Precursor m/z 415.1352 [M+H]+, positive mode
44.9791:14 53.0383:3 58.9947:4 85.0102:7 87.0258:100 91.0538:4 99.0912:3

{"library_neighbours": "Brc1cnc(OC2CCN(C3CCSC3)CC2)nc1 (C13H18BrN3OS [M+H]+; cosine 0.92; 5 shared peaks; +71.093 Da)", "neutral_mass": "414.1283", "candidate_formulas": "C21H29Cl2O2P (-0.7 ppm), C18H26N2O5S2 (-0.9 ppm), C16H18ClF3N8 (-3.8 ppm); 106 CHNOPSFCl formulas within 5 ppm", "formula": "C18H26N2O5S2", "fragments": "91.0538 C7H7+, 87.0258 C4H7S+, 85.0102 C4H5S+, 58.9947 C2H3S+, 44.9791 CHS+", "smiles": "COC(=O)c1ccc(OC)c(S(=O)(=O)N2CCCN(C3CCSC3)CC2)c1", "instrument": "Orbitrap ID-X", "collision_energy": "NCE 60%"}
